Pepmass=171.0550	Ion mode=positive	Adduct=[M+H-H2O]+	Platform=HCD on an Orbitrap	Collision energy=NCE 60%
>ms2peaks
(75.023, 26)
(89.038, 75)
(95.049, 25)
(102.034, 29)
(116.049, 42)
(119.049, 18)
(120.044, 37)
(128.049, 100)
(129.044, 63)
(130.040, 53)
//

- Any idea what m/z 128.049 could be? C9H6N+
- If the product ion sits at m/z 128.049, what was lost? CHNO
- Empirical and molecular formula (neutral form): C10H8N2O2
- Annotation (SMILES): Nc1c(C(=O)O)cnc2ccccc12
- What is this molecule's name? 4-aminoquinoline-3-carboxylic Acid
